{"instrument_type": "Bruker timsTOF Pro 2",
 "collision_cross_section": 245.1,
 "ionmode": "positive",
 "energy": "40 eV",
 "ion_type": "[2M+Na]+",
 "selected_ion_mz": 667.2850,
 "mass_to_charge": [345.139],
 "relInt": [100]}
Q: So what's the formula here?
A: C20H19FN2O
